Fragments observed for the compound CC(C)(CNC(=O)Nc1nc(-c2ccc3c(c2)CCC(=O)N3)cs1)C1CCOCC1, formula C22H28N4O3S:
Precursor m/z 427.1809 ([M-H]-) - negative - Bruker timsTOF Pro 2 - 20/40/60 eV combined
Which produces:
small: 156.069. medium: 171.057, 183.056, 184.064, 189.014, 190.033. large: 217.045 [C11H9N2OS-], 244.055 [C12H10N3OS-], 427.182 [C22H27N4O3S-].
Collision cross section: 216.2
